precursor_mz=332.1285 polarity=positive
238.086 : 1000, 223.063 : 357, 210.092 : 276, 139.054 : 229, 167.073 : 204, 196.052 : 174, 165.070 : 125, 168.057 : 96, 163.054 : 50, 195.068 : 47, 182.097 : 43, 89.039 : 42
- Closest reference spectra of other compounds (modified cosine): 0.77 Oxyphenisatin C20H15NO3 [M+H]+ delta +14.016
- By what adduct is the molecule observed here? [M+H]+
- What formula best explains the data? C21H17NO3
- Formula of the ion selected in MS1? C21H18NO3+
- SMILES: Cc1cccc2c1NC(=O)C2(c1ccc(O)cc1)c1ccc(O)cc1
- Record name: BHPI
- Instrument: Orbitrap ID-X, MSn scans merged into one pseudo-MS2
- Collision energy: NCE 15/20/40/60 merged
